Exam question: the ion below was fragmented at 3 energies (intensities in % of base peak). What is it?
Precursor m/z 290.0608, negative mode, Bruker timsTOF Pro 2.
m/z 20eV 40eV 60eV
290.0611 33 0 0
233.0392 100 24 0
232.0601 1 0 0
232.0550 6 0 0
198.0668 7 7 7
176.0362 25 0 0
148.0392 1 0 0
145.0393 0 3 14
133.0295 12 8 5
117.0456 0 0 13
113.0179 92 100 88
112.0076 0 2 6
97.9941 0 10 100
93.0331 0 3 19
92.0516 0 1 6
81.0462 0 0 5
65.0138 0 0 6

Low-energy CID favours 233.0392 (C11H9N2O2S-), whereas high-energy CID favours 97.9941 (C3H2N2S-).
{"adduct": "[M-H]-", "formula": "C13H13N3O3S", "smiles": "Cc1csc(NC(=O)c2ccccc2OCC(N)=O)n1", "name": "2-(carbamoylmethoxy)-N-(4-methyl-1,3-thiazol-2-yl)benzamide"}
